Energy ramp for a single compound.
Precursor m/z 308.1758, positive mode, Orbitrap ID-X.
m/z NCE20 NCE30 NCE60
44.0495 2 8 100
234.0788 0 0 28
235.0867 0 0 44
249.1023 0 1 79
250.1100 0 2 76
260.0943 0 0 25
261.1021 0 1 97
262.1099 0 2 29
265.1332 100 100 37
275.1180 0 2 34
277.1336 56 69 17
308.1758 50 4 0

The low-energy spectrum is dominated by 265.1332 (C17H17N2O+), the high-energy spectrum by 44.0495 (C2H6N+).
1. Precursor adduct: [M+H]+
2. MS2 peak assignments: 277.1336 C18H17N2O+, 275.1180 C18H15N2O+, 265.1332 C17H17N2O+, 262.1099 C17H14N2O+, 261.1021 C17H13N2O+, 260.0943 C17H12N2O+, 250.1100 C16H14N2O+, 249.1023 C16H13N2O+
3. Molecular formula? C19H21N3O
4. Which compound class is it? Organoheterocyclic compounds > Benzazepines
5. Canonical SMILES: CN1CCC(=C2c3ccccc3CCn3c(C=O)cnc32)CC1
6. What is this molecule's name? Alcaftadine
